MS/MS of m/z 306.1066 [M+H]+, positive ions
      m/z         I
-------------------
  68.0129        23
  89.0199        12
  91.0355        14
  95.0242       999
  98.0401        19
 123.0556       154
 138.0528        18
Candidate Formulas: C13H18F2NO3P (+0.3 ppm), C12H14F3N3O3 (+2.0 ppm), C18H15N3S (+2.1 ppm), C11H16FN3O6 (-9.8 ppm), C10H13F6N3O (+10.0 ppm); 45 CHNOPSFCl formulas within 10 ppm
Formula: C12H14F3N3O3
Fragments: 123.0556 C6H7N2O+, 95.0242 C4H3N2O+
Smiles: CCn1cc(C(=O)N2CC(C(=O)O)C(C(F)(F)F)C2)cn1
Instrument: Bruker timsTOF Pro 2
Collision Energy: 60 eV
Ccs: 163.8
